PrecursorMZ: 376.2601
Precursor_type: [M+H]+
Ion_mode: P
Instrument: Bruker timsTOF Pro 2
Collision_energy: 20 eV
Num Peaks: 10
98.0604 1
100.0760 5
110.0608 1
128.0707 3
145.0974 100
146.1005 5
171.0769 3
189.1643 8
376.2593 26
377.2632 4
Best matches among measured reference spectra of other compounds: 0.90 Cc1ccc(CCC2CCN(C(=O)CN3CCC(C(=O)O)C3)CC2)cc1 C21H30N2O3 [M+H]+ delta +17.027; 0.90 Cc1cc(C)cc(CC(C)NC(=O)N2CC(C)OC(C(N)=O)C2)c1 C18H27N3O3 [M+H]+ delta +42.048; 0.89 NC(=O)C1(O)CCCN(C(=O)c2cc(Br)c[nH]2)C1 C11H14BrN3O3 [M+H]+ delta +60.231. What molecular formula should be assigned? C21H33N3O3. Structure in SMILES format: Cc1cc(C(C)(C)C)cc(C)c1CCNC(=O)N1CCC(O)(C(N)=O)CC1.
